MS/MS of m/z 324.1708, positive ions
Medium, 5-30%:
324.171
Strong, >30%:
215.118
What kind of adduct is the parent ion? [M+H]+. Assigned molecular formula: C19H21N3O2. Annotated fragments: 215.118 C13H15N2O+. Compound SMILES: Cc1cc(OCC2CCCN(c3nc4ccccc4o3)C2)ccn1. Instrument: Orbitrap ID-X. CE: NCE 15.
